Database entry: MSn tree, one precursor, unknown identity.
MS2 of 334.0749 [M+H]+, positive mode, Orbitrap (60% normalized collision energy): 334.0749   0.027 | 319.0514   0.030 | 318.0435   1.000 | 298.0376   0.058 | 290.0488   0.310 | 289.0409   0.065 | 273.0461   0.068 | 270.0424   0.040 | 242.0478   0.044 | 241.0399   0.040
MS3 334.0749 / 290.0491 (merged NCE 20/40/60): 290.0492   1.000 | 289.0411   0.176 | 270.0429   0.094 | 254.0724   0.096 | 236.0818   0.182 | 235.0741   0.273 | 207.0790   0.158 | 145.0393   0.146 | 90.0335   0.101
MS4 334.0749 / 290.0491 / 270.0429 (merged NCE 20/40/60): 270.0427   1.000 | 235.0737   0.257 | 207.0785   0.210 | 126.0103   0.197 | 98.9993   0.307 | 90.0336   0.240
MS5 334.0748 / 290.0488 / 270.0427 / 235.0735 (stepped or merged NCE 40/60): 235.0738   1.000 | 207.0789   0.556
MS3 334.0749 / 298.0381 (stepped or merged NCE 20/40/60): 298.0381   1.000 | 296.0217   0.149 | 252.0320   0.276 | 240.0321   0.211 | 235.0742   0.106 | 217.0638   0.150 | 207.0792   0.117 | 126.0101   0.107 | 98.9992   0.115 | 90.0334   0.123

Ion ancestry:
C16H14ClFN3O2+, minus C2H4O gives C14H10ClFN3O+, minus FH gives C14H9ClN3O+, minus Cl gives C14H9N3O+
C16H14ClFN3O2+, minus CH5F gives C15H9ClN3O2+
formula	C16H13ClFN3O2
class	Diazanaphthalenes / Benzodiazines
smiles	COc1cc2c(Nc3ccc(Cl)cc3F)ncnc2cc1OC
